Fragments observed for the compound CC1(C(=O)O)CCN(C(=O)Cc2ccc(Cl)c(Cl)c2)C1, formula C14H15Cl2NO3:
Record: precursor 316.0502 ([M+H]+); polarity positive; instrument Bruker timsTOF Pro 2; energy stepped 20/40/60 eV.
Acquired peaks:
158.977 = 100;
316.051 = 90;
84.081 = 47;
130.087 = 27;
270.046 = 16;
112.077 = 13;
123.001 = 10;
124.008 = 4
